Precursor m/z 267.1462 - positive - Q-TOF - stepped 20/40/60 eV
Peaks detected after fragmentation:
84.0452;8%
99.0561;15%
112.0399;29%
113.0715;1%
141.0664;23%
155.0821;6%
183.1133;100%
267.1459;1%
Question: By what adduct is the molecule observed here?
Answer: [M+H]+
Question: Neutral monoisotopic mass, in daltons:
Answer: 266.1379
Question: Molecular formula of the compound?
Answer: C12H18N4O3
Question: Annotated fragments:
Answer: 183.1133 C9H15N2O2+, 141.0664 C6H9N2O2+, 112.0399 C5H6NO2+
Question: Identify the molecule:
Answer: 1-methyl-3-{[(5-methyl-1,3,4-oxadiazol-2-yl)methyl](propyl)amino}pyrrolidine-2,5-dione
Question: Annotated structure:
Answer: CCCN(Cc1nnc(C)o1)C1CC(=O)N(C)C1=O
